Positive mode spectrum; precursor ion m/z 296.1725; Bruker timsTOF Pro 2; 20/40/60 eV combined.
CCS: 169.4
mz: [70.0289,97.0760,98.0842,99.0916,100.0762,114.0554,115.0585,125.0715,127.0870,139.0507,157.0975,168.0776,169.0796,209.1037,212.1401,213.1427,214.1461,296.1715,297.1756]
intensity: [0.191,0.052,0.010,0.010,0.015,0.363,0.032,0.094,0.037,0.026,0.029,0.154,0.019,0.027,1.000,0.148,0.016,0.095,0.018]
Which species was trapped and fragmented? [M+H]+. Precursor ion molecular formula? C13H22N5O3+. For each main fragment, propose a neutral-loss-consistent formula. 212.1401 C10H18N3O2+; 114.0554 C5H8NO2+; 70.0289 C3H4NO+. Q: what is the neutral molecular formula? C13H21N5O3. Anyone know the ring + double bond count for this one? 6. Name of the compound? 4-{4-[(3-methyl-1,2,4-oxadiazol-5-yl)methyl]piperazine-1-carbonyl}morpholine. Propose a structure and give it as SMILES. Cc1noc(CN2CCN(C(=O)N3CCOCC3)CC2)n1.
